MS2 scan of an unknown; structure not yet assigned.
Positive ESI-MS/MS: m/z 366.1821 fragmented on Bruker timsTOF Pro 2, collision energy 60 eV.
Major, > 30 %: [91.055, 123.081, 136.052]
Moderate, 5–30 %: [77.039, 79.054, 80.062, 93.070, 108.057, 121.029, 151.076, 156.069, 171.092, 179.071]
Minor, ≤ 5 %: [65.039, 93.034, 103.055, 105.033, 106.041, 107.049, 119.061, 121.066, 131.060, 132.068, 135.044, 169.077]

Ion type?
[M+H]+
Best-fit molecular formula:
C21H23N3O3
Structure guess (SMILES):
COc1cc(C(=O)N2CCCC2c2nc3ccccc3[nH]2)cc(OC)c1C
